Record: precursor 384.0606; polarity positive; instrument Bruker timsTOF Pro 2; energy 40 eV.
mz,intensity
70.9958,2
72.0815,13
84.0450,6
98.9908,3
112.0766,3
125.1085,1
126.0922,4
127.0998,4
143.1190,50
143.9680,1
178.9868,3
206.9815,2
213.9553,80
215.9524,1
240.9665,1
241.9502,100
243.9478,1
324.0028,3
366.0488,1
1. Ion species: [M+H]+
2. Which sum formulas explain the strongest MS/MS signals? 241.9502 C9H5ClNOS2+, 213.9553 C8H5ClNS2+, 143.1190 C7H15N2O+
3. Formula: C16H18ClN3O2S2
4. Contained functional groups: amide; lactam; thiophene; thiazole; aryl chloride
5. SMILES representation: CC(C)N1CCC(NC(=O)Cc2csc(-c3ccc(Cl)s3)n2)C1=O
6. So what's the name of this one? 2-[2-(5-chlorothiophen-2-yl)-1,3-thiazol-4-yl]-N-[2-oxo-1-(propan-2-yl)pyrrolidin-3-yl]acetamide
